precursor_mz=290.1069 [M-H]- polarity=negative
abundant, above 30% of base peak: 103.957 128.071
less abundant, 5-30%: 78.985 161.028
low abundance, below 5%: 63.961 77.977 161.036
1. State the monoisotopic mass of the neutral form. 291.1140
2. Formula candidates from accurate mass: C8H17F4N5S (+0.3 ppm), C12H21NO5S (+0.5 ppm), C16H13N5O (+7.4 ppm), C8H14F5N5O (+8.0 ppm), C8H12F3N9 (-8.9 ppm); 29 CHNOPSFCl formulas within 10 ppm
3. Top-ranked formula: C12H21NO5S
4. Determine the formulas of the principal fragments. 161.028 C6H9O3S-, 128.071 C6H10NO2-, 103.957 C2O3S-, 78.985 CH3O2S-, 63.961 O2S-
5. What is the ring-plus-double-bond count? 3
6. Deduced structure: CC(C)CS(=O)(=O)CC(=O)N1CCC(C)(C(=O)O)C1
7. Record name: 3-methyl-1-[2-(2-methylpropanesulfonyl)acetyl]pyrrolidine-3-carboxylic acid
8. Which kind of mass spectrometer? Bruker timsTOF Pro 2
9. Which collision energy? 60 eV
10. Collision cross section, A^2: 164.2
